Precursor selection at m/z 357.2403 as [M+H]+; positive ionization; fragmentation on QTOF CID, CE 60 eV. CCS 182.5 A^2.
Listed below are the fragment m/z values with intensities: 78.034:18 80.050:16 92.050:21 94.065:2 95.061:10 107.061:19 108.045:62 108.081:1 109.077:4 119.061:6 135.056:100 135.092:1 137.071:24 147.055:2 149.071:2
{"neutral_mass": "356.2325", "formula": "C19H28N6O", "rdbe": "9", "smiles": "CNC(=O)c1cccnc1N(C)CC1CCCN(C)C1c1cnn(C)c1"}
